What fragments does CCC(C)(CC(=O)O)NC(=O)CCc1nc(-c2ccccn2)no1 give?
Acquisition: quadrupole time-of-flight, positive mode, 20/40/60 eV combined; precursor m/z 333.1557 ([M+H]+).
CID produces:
major, >30%: 120.0565 [C6H6N3+] 201.0779 [C10H9N4O+]
moderate, 5-30%: 78.0343 [C5H4N+] 174.0668 [C9H8N3O+] 202.0767 219.0881 [C10H11N4O2+] 333.1561 [C16H21N4O4+]
minor, <5%: 73.0653 [C4H9O+] 97.0657 [C6H9O+] 315.1462 [C16H19N4O3+]
Collision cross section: 171.2
